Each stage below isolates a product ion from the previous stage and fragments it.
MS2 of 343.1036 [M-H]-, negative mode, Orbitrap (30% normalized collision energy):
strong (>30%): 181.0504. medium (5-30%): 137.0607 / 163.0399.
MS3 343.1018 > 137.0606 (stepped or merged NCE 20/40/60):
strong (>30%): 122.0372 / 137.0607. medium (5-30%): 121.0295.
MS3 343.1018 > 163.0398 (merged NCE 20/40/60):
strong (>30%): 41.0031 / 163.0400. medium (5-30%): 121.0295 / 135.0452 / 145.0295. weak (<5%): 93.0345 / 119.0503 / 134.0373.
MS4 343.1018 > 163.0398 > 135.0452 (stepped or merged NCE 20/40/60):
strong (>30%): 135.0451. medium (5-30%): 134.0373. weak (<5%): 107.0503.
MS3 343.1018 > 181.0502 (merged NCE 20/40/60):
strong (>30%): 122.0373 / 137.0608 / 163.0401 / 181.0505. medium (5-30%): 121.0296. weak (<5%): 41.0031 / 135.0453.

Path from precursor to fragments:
C15H19O9- -(C7H10O7)-> C8H9O2-
C15H19O9- -(C6H12O6)-> C9H7O3- -(CO)-> C8H7O2-
C15H19O9- -(C6H10O5)-> C9H9O4-
1. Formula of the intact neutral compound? C15H20O9
2. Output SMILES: O=C(O)CCc1cccc(O)c1OC1OC(CO)C(O)C(O)C1O
